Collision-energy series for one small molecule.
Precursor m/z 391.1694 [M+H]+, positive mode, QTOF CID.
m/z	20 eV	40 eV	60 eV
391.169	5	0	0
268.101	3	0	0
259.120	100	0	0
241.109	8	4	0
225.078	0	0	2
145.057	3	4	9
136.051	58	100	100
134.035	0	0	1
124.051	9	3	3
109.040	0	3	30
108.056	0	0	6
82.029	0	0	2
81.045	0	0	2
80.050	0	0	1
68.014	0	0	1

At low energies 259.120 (C13H15N4O2+) dominates the spectrum; 136.051 (C6H6N3O+) does so at high energies.
Formula: C18H20F2N6O2
Smiles: c1c(CNc2[nH]nc(C)c2C(=O)Nc2ccccc2OC)cnn1CC(F)F
